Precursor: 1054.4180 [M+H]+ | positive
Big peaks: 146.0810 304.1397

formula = C42H71NO29
smiles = CC(C)CC(=O)OC1OC(CO)C(OC2OC(C)C(NC3C=C(CO)C(OC4OC(CO)C(OC5OC(CO)C(OC6OC(CO)C(O)C(O)C6O)C(O)C5O)C(O)C4O)C(O)C3O)C(O)C2O)C(O)C1O
instrument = Orbitrap ID-X
collision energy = NCE 30%
